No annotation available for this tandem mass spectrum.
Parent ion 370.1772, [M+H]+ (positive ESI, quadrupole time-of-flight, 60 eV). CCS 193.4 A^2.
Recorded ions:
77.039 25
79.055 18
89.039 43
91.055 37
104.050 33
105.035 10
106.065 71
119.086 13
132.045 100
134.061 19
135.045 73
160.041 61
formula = C20H23N3O4
rdbe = 11
groups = amide, urea, benzene ring
smiles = CC(C)(CNC(=O)c1ccc(CNC(N)=O)cc1)c1ccc2c(c1)OCO2
